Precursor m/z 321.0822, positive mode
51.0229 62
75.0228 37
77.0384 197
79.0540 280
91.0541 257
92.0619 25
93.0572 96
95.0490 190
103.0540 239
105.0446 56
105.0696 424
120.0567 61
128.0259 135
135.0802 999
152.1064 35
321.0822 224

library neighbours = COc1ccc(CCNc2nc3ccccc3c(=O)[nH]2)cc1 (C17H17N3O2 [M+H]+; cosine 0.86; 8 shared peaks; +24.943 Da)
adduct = [M+H]+
formula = C16H17ClN2OS
fragments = 135.0802 C9H11O+, 105.0696 C8H9+, 103.0540 C8H7+, 91.0541 C7H7+, 79.0540 C6H7+
groups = methoxy, aniline nitrogen, benzene ring, aryl chloride
smiles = COc1ccc(CCNC(=S)Nc2cccc(Cl)c2)cc1
instrument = Orbitrap ID-X, MSn scans merged into one pseudo-MS2
collision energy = stepped or merged NCE 20/30/40/60
